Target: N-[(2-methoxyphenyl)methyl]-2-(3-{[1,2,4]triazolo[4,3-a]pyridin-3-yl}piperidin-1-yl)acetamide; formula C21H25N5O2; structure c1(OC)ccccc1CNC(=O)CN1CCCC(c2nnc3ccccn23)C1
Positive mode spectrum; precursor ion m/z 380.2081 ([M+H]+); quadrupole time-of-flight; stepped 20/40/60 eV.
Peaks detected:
medium, 5-30% | 91.055, 93.045, 96.081, 121.065
tall, >30% | 146.072, 172.088, 215.130, 380.209
Collision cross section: 196.2
